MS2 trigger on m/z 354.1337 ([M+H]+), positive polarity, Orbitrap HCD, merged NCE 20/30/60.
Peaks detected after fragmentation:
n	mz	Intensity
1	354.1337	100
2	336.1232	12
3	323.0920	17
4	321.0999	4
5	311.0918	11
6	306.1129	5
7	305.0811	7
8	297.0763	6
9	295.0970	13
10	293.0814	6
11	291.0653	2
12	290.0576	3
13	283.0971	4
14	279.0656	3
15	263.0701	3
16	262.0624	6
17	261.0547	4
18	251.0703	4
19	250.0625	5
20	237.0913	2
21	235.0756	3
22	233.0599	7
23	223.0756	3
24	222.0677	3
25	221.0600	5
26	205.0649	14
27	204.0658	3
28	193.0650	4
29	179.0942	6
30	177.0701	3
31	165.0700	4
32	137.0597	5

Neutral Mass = 353.1263
Precursor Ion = C20H20NO5+
Fragments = 336.1232 C20H18NO4+, 323.0920 C19H15O5+, 311.0918 C18H15O5+, 295.0970 C18H15O4+, 205.0649 C15H9O+
Neutral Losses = H2O (water) to 336.1232; CH5N (methylamine) to 323.0920
Formula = C20H19NO5
Rdbe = 12
Class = Indanes / Indanones
Np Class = Alkaloids > Tyrosine alkaloids > Aporphine alkaloids
Groups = ketone; phenol; methoxy; tertiary amine; benzene ring
Smiles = COc1cc2c(cc1O)C1(Cc3ccc4c(c3C1=O)OCO4)N(C)CC2
Name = Parfumine
